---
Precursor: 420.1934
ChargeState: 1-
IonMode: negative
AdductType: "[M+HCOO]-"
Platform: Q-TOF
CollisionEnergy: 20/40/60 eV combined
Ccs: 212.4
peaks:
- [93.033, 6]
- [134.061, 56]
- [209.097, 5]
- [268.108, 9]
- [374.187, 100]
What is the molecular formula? C23H25N3O2
Major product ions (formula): 374.187 C23H24N3O2-; 268.108 C15H14N3O2-; 209.097 C15H13O-; 134.061 C8H8NO-; 93.033 C6H5O-
Calculate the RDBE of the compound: 13
Notes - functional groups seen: amide, benzene ring, pyrazole
Predicted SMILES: CC(NC(=O)C1CC1c1cnn(C)c1)c1cccc(OCc2ccccc2)c1
